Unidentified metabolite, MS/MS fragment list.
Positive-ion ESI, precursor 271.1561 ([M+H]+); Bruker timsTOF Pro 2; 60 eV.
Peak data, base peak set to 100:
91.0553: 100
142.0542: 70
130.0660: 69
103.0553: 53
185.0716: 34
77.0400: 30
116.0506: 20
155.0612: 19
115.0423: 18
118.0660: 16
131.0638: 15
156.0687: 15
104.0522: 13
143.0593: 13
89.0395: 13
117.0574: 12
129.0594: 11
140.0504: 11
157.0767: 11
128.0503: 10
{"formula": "C15H18N4O", "smiles": "Cc1ccccc1-n1cc(C(=O)N2CCC(N)C2)cn1"}
